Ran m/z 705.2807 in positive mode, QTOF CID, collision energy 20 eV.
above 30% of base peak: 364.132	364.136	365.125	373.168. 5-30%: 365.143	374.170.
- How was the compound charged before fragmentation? [2M+Na]+
- Neutral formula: C15H18F3N5O
